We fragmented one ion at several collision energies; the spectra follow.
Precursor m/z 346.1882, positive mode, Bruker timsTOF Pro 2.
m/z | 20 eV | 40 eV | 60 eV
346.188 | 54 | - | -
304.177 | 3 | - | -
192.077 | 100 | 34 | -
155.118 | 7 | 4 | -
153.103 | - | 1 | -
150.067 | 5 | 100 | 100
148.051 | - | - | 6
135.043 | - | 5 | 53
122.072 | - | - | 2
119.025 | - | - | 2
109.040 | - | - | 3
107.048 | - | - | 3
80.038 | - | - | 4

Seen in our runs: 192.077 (C9H10N3O2+) tops the low-energy scan, 150.067 (C7H8N3O+) tops the high-energy scan.
ADDUCT	[M+H]+
FRAGMENTS	192.077 C9H10N3O2+; 150.067 C7H8N3O+; 135.043 C8H7O2+
FORMULA	C17H23N5O3
SMILES	CC(=O)N(C)c1ccc(NC(=O)N2CCCC3C(=O)N(C)CC32)cn1
